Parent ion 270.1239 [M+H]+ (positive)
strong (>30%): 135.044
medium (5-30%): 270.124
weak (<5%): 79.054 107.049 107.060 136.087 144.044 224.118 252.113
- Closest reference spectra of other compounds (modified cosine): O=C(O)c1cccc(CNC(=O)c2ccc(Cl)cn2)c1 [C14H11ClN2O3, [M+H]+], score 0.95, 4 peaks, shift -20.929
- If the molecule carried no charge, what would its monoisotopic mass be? 269.1164
- Which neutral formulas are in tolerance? C7H17ClFN7O (-0.3 ppm), C15H15N3O2 (+0.7 ppm), C12H19ClF3N (+3.0 ppm), C12H16FN3O3 (-3.5 ppm); 9 CHNOPSFCl formulas within 5 ppm
- What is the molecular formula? C15H15N3O2
- Fragmentation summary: 135.044 C8H7O2+
- Structure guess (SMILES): O=C(O)c1cccc(CNc2ncnc3c2CCC3)c1
- Which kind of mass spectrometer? Orbitrap ID-X
- CE: 45% (normalized)
